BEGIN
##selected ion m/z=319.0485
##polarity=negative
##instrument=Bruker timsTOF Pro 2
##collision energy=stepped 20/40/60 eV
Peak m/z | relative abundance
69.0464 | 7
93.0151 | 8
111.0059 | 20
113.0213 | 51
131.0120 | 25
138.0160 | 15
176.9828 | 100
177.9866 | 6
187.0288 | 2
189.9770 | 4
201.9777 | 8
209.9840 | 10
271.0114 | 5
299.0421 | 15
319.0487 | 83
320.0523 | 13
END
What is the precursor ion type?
[M-H]-
What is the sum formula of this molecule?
C11H11F3N4O2S
Substructure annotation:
sulfonamide, benzene ring, aryl fluoride
What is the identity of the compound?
N-[(4-ethyl-4H-1,2,4-triazol-3-yl)methyl]-2,3,4-trifluorobenzene-1-sulfonamide
Structure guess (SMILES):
CCn1cnnc1CNS(=O)(=O)c1ccc(F)c(F)c1F
